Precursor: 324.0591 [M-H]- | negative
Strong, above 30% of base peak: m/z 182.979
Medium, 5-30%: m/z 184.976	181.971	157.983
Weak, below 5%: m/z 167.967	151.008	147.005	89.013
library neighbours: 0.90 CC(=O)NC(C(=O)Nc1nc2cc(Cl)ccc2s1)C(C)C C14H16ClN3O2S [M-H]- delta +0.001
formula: C14H16ClN3O2S
fragments: 182.979 C7H4ClN2S-, 181.971 C7H3ClN2S-, 167.967 C7H3ClNS-
groups: amide, benzene ring, thiazole, aryl chloride
smiles: CC(=O)NC(C(=O)Nc1nc2ccc(Cl)cc2s1)C(C)C
instrument: Bruker timsTOF Pro 2
collision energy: 60 eV
ccs: 177.5
